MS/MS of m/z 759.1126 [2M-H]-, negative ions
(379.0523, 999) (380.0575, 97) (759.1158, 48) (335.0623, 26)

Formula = C17H17ClN2O4S
Rdbe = 10
Instrument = Bruker timsTOF Pro 2
Collision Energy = 20 eV
Ccs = 265.1
